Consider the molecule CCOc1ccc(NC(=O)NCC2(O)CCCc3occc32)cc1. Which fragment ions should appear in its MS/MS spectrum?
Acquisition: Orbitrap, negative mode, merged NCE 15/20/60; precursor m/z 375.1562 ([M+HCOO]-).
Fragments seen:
strong (>30%): 44.998 192.066 [C10H10NO3-] 329.150 [C18H21N2O4-]
medium (5-30%): 41.998 [CNO-] 107.038 [C6H5NO-]
weak (<5%): 375.155
